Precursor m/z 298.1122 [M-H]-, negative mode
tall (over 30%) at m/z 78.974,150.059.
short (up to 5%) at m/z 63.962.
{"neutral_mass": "299.1191", "formula": "C14H21NO4S", "fragments": "150.059 C5H12NO2S-; 78.974 HNO2S-", "smiles": "Cc1cc(CNS(=O)(=O)CC(C)(C)C)ccc1C(=O)O", "instrument": "Bruker timsTOF Pro 2", "collision_energy": "60 eV", "ccs": "173.1"}
